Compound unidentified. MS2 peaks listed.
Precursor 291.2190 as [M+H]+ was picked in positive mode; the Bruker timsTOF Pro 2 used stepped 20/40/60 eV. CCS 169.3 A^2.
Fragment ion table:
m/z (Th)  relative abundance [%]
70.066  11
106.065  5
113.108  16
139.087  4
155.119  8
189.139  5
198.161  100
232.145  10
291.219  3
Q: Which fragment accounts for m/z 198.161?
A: C10H20N3O+
Q: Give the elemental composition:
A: C16H26N4O
Q: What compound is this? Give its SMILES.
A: CC(C)NC(=O)NC1CCN(CCc2ccncc2)CC1
